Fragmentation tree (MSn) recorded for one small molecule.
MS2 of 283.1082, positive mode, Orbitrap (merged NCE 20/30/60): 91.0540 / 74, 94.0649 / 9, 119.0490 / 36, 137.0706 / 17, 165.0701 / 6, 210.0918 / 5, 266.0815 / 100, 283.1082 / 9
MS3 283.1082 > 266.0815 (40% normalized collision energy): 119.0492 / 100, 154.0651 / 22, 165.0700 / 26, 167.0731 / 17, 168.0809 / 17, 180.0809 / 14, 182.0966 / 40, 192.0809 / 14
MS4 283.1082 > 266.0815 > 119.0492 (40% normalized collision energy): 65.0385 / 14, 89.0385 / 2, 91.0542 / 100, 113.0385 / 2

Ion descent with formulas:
C16H15N2O3+ -(H3N)-> C16H12NO3+ -(C8H5NO2)-> C8H7O+
adduct	[M+H]+
formula	C16H14N2O3
smiles	NC(=O)c1cccc(NC(=O)C2COc3ccccc32)c1
name	N-(3-carbamoylphenyl)-2,3-dihydro-1-benzofuran-3-carboxamide
